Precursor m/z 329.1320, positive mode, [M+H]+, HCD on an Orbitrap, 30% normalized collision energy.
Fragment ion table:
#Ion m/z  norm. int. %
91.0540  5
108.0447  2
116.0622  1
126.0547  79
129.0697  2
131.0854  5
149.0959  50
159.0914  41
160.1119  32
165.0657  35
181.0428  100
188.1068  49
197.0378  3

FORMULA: C18H20N2O2S
NAME: Liranaftate
SMILES: COc1cccc(N(C)C(=S)Oc2ccc3c(c2)CCCC3)n1
